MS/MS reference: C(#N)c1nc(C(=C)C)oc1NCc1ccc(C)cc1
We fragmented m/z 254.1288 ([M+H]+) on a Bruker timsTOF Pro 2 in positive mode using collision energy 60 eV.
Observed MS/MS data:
77.039 100%
79.055 56%
103.055 48%
105.070 82%
